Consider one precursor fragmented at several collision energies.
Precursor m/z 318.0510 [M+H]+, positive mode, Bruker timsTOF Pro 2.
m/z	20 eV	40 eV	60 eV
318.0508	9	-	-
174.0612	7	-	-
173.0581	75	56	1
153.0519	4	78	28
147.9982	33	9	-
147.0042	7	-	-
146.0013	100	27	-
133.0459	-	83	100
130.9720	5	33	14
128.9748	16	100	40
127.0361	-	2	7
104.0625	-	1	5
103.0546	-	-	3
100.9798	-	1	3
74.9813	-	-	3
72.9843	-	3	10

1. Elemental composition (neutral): C14H11ClF3NO2
2. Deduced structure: CC(NC(=O)c1ccc(Cl)o1)c1ccc(C(F)(F)F)cc1
3. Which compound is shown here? 5-chloro-N-{1-[4-(trifluoromethyl)phenyl]ethyl}furan-2-carboxamide
